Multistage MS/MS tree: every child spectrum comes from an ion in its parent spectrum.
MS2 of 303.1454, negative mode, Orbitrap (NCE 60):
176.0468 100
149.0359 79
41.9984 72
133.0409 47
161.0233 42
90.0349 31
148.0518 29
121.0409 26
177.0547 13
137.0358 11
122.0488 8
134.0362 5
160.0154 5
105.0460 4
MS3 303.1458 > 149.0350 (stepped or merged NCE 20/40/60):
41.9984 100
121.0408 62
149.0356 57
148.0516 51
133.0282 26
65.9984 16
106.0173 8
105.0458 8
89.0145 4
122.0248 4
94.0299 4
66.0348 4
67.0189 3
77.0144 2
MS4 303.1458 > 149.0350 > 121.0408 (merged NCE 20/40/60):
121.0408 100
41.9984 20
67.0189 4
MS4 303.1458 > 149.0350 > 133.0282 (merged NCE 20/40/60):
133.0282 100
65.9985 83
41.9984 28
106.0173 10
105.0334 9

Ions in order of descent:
C15H19N4O3- -(C8H14N2O)-> C7H5N2O2- -(CO)-> C6H5N2O-
In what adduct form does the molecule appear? [M-H]-
Top-ranked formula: C15H20N4O3
Resolved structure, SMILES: CC1CCN(C(=O)C(=O)N2CCc3c(nc[nH]c3=O)C2)CC1
